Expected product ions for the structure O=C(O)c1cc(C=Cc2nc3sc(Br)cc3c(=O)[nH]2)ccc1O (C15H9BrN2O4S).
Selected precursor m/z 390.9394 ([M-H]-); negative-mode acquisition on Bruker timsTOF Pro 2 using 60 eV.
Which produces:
m/e = 144.0462; 93.0356; 78.9202
I(rel) = 100; 16; 9
Collision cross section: 181.1
